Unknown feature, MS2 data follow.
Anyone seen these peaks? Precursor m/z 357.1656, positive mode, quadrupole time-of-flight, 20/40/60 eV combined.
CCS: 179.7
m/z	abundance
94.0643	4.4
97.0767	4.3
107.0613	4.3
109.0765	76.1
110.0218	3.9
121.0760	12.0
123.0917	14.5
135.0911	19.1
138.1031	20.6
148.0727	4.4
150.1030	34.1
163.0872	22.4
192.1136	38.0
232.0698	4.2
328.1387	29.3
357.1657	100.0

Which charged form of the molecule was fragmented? [M+H]+. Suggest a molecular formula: C15H19F3N6O. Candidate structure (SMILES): Cc1c(C2CNCC2C(=O)Nc2cnn(CC(F)(F)F)c2)cnn1C.
